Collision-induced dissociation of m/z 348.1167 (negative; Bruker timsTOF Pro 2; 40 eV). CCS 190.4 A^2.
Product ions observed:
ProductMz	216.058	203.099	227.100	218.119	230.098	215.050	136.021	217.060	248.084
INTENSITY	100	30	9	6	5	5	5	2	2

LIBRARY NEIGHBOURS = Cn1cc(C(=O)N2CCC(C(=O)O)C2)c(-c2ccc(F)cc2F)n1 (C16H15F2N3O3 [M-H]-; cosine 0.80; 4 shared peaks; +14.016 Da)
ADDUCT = [M-H]-
CANDIDATE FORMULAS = C17H17F2N3O3 (+0.5 ppm), C11H19F4N3O5 (-6.0 ppm), C8H25ClN7O2PS (+6.6 ppm), C16H19N3O6 (-9.8 ppm); 78 CHNOPSFCl formulas within 10 ppm
FORMULA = C17H17F2N3O3
FRAGMENTS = 216.058 C11H7FN3O-
NAME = 1-[3-(2,4-difluorophenyl)-1-methyl-1H-pyrazole-4-carbonyl]piperidine-3-carboxylic acid
SMILES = Cn1cc(C(=O)N2CCCC(C(=O)O)C2)c(-c2ccc(F)cc2F)n1
